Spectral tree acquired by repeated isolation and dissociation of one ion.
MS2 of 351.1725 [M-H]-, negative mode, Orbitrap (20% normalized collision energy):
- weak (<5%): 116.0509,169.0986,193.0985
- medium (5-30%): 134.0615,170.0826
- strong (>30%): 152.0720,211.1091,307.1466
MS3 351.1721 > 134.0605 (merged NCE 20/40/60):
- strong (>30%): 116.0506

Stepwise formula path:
C18H24FN2O4- -(C10H16FNO3)-> C8H8NO-
Top-ranked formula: C18H25FN2O4
What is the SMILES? CC(O)C(NC(=O)C1CCCC1)C(=O)NCC(O)c1ccccc1F
